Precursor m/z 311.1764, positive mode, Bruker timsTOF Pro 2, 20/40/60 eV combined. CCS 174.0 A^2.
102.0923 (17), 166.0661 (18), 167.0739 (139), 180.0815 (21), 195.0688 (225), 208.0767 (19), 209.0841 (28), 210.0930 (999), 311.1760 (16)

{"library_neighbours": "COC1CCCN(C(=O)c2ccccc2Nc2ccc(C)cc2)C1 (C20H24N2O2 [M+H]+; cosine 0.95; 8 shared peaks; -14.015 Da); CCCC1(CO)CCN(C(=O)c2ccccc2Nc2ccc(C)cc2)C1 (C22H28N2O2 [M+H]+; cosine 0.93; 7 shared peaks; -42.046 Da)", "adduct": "[M+H]+", "formula": "C19H22N2O2", "precursor_ion": "C19H23N2O2+", "smiles": "Cc1ccc(Nc2ccccc2C(=O)N2CCC(CO)C2)cc1"}
